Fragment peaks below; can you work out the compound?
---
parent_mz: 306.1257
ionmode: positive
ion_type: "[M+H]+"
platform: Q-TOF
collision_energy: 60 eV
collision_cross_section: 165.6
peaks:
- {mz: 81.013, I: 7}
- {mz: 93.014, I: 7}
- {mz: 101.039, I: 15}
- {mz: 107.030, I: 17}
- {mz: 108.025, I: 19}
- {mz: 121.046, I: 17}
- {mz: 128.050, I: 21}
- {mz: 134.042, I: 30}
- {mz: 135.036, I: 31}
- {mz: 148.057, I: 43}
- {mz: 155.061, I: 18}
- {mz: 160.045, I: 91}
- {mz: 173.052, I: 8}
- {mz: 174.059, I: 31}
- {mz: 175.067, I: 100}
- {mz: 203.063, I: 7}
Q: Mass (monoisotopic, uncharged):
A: 305.1176
Q: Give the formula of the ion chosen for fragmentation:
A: C15H17FN3O3+
Q: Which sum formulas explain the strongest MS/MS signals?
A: 175.067 C10H8FN2+; 174.059 C10H7FN2+; 160.045 C9H5FN2+
Q: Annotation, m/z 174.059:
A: C10H7FN2+
Q: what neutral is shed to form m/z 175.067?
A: C5H9NO3
Q: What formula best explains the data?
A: C15H16FN3O3
Q: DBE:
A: 9
Q: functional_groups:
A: carboxylic acid; amide; benzene ring; aryl fluoride
Q: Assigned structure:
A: Cc1nc2cc(F)cc(C(=O)N(C)C(C)C(=O)O)c2nc1C
